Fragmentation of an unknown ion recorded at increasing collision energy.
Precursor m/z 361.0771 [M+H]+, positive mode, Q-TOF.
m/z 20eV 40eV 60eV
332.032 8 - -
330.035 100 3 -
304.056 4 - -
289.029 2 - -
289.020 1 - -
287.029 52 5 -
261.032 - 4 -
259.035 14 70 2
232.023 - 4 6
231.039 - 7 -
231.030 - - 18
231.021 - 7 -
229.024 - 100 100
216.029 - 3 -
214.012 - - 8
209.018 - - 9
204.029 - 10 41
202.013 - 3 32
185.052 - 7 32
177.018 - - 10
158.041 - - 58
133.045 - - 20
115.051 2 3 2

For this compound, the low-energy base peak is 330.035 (C15H9FN3O3S+) and the high-energy base peak is 229.024 (C12H6FN2S+).
Fragments: 330.035 C15H9FN3O3S+, 287.029 C14H8FN2O2S+, 259.035 C13H8FN2OS+, 229.024 C12H6FN2S+
Formula: C16H13FN4O3S
Smiles: CNC(=O)NC(=O)COc1ncnc2scc(-c3ccc(F)cc3)c12
Name: 1-(2-{[5-(4-fluorophenyl)thieno[2,3-d]pyrimidin-4-yl]oxy}acetyl)-3-methylurea
